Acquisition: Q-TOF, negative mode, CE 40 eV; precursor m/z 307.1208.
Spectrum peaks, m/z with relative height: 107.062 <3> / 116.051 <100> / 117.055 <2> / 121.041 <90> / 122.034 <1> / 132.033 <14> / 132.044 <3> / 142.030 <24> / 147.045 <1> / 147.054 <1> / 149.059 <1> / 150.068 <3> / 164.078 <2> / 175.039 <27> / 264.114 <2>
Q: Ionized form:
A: [M-H]-
Q: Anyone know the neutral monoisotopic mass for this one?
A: 308.1273
Q: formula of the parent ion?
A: C17H15N4O2-
Q: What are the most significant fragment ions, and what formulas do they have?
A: 175.039 C8H5N3O2-, 121.041 C6H5N2O-, 116.051 C8H6N-
Q: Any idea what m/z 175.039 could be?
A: C8H5N3O2-
Q: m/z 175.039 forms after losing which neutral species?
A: C9H10N
Q: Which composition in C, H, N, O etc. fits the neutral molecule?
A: C17H16N4O2
Q: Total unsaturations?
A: 12
Q: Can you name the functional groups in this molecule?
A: amide, aniline nitrogen, benzene ring, pyridine, alkyne
Q: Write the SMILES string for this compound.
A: NC(=O)c1cc(N(C)CC(=O)Nc2cccc(C#C)c2)ccn1
